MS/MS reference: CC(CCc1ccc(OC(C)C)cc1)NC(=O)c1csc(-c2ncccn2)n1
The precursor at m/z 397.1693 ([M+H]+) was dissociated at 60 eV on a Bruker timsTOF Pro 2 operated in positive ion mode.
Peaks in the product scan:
- [77.039,0.09] C6H5+
- [79.029,0.03] C4H3N2+
- [79.055,0.02] C6H7+
- [107.050,1.00] C7H7O+
- [123.002,0.03] C5H3N2S+
- [162.013,0.21] C7H4N3S+
- [190.008,0.33] C8H4N3OS+
- [192.006,0.02]
CCS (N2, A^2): 192.1
